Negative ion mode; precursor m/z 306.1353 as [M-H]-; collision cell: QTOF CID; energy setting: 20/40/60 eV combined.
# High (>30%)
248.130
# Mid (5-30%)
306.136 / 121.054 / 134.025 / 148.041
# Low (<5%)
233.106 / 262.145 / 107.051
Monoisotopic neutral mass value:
307.1420
Q: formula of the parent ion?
C16H20NO5-
Major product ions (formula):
248.130 C14H18NO3-; 134.025 C7H4NO2-; 121.054 C7H7NO-
Peak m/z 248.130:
C14H18NO3-
Assign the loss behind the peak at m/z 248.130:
C2H2O2
Which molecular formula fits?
C16H21NO5
Unsaturation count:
7
Structural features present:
carboxylic acid, amide, benzene ring
Resolved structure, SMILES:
Cc1cc(OCC(=O)O)ccc1NC(=O)C1(C)CCCOC1
